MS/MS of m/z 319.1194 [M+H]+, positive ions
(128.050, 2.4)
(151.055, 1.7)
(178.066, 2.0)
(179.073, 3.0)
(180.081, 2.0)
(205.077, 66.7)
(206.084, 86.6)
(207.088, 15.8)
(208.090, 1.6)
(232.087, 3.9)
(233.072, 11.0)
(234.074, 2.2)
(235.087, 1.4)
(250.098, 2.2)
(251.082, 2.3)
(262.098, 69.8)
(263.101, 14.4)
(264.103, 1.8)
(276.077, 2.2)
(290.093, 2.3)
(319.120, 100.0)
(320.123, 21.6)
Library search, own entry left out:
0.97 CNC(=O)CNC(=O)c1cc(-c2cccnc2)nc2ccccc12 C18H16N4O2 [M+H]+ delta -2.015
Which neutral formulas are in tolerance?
C18H14N4O2 (+1.4 ppm), C12H20Cl2N6 (-1.7 ppm), C10H15F5N4O2 (+1.9 ppm), C11H19N4O5P (+8.9 ppm), C12H18F4O5 (+9.7 ppm); 61 CHNOPSFCl formulas within 10 ppm
Which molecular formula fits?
C18H14N4O2
Identify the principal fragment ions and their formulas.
262.098 C16H12N3O+; 233.072 C15H9N2O+; 232.087 C15H10N3+; 206.084 C14H10N2+; 205.077 C14H9N2+
How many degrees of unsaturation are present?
14
What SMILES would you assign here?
O=C1CN(C(=O)c2cc(-c3cccnc3)nc3ccccc23)CN1
Instrument:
Bruker timsTOF Pro 2
CE:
stepped 20/40/60 eV
Collision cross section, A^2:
185.5
